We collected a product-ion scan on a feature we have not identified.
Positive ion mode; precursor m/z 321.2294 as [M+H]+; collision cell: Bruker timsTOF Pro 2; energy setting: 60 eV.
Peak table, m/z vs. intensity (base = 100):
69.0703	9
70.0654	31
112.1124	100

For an [M+H]+ ion, the uncharged species has mass 321.2294 - 1.0073 = 320.2221 Da.
formula_candidates=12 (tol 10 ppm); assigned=C17H28N4O2; error=+2.8 ppm; rdbe=6
With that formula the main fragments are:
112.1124 C7H14N+, loss of C10H15N3O2
70.0654 C4H8N+, loss of C13H21N3O2; pyrrolinium (proline/pyrrolidine immonium)
69.0703 C5H9+, loss of C12H20N4O2
Annotation: N1(CC(=O)N2CC(CO)C(c3cnn(C)c3)C2)CCC(C)CC1, C17H28N4O2
